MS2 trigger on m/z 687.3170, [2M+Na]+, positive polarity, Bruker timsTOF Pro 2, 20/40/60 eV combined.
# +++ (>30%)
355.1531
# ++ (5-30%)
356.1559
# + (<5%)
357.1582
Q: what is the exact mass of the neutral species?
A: 332.1637
Q: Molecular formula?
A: C20H20N4O
Q: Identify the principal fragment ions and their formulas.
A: 355.1531 C20H20N4NaO+
